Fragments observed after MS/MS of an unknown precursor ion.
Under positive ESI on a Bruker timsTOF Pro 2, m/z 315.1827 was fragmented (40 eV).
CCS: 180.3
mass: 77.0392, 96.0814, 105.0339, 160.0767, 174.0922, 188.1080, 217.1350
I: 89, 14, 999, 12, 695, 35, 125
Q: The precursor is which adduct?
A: [M+H]+
Q: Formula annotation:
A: C17H22N4O2
Q: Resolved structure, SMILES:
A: CCc1nnc(CN2CCC(NC(=O)c3ccccc3)CC2)o1
